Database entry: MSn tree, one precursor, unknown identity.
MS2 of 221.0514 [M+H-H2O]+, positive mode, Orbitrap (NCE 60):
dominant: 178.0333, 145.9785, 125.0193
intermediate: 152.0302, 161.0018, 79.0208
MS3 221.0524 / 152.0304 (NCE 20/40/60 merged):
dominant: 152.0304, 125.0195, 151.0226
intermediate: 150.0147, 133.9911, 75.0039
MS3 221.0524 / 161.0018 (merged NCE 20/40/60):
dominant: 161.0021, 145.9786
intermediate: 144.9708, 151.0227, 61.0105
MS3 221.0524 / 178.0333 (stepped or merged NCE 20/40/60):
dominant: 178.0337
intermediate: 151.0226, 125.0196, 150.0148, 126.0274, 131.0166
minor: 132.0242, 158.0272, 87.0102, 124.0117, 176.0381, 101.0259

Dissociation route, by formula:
C11H7F2N2O+, minus C2H3O gives C9H4F2N2+
Q: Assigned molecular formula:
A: C11H8F2N2O2
Q: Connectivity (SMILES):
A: Cc1cc(C(=O)O)nn1-c1ccc(F)cc1F
